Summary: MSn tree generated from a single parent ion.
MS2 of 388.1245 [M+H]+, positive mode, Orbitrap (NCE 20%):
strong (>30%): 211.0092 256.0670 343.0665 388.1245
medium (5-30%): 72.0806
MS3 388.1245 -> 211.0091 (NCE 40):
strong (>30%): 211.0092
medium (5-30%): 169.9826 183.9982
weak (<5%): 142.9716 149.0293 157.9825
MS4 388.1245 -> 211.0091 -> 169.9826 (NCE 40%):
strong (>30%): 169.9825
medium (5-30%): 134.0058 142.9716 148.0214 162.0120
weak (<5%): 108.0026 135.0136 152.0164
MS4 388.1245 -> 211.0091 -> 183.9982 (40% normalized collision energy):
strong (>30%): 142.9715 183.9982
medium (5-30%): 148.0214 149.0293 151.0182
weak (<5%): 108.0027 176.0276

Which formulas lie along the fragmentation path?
C20H23ClN3OS+ -(C11H15NO)-> C9H8ClN2S+ -(C2H3N)-> C7H5ClNS+
C20H23ClN3OS+ -(C11H15NO)-> C9H8ClN2S+ -(CHN)-> C8H7ClNS+
Which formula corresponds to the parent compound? C20H22ClN3OS
Candidate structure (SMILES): CN(C)CCN(C(=O)CCc1ccccc1)c1nc2c(Cl)cccc2s1
